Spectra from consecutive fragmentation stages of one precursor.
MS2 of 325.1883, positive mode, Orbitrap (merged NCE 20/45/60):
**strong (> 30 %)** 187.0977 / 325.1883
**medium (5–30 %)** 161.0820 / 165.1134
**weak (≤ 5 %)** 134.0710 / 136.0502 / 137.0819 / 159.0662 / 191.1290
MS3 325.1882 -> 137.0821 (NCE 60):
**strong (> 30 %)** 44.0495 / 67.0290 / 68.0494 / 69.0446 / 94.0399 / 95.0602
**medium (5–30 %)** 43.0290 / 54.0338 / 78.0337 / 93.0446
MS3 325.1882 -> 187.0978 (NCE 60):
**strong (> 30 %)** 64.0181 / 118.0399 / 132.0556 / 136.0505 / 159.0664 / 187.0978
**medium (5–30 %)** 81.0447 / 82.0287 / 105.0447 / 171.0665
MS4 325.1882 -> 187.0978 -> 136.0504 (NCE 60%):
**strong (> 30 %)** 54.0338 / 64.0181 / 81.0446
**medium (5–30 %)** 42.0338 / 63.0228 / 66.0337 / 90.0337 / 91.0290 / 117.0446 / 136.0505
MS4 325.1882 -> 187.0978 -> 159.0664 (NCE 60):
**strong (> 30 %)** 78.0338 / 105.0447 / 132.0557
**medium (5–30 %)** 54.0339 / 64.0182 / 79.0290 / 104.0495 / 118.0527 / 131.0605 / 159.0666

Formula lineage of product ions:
C16H21N8+ -(C10H12N4)-> C6H9N4+
C16H21N8+ -(C6H10N4)-> C10H11N4+ -(C2H4)-> C8H7N4+
1. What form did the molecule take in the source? [M+H]+
2. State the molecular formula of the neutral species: C16H20N8
3. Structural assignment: CCNc1nccc(N2CCN(c3nccn4nccc34)CC2)n1
